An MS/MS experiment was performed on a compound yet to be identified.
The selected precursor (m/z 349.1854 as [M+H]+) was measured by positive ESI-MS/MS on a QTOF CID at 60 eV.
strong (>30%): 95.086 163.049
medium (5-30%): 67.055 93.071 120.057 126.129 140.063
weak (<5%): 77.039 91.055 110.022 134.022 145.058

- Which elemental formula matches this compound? C15H23F3N4O2
- Propose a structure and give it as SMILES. CN(CC1CCCCC1O)C(=O)NCc1cn(C)nc1C(F)(F)F
- Proposed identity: 1-[(2-hydroxycyclohexyl)methyl]-1-methyl-3-{[1-methyl-3-(trifluoromethyl)-1H-pyrazol-4-yl]methyl}urea
